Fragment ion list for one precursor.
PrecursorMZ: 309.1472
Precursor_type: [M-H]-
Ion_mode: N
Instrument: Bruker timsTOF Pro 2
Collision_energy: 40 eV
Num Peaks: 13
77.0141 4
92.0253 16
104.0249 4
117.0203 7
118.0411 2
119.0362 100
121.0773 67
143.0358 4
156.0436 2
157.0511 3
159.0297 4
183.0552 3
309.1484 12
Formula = C16H18N6O
Smiles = C1COC(c2cnn(CC3CC3)c2)C1Nc1cncc(C#N)n1
